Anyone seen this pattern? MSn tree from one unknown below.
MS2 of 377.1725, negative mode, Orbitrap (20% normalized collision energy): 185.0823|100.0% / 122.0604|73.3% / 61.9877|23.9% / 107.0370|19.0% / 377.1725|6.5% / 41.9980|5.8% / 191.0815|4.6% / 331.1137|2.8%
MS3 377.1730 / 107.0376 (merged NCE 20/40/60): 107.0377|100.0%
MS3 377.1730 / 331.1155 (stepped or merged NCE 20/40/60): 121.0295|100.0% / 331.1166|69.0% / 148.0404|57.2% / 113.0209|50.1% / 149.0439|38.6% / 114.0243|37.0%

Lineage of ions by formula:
C20H21N6O2-, minus C14H16N5O gives C6H5NO-
Q: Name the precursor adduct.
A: [M-H]-
Q: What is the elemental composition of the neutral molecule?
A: C20H22N6O2
Q: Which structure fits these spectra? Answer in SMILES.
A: COc1ccccc1NC(=O)NCCn1nc(-c2cnccn2)cc1C1CC1
